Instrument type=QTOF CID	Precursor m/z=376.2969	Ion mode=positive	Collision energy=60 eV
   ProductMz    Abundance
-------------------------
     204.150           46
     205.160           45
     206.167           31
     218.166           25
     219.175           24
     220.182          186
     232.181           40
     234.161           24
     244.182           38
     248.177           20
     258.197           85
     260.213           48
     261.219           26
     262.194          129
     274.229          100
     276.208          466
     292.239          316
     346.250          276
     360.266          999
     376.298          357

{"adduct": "[M+H]+", "formula": "C22H37N3O2", "fragments": "360.266 C21H34N3O2+, 346.250 C20H32N3O2+, 292.239 C17H30N3O+, 276.208 C16H26N3O+, 220.182 C13H22N3+", "smiles": "CC(C)(C)c1cc(N2CCC(OC3CCOCC3)CC2)nc(C(C)(C)C)n1", "name": "2,4-di-tert-butyl-6-[4-(oxan-4-yloxy)piperidin-1-yl]pyrimidine"}
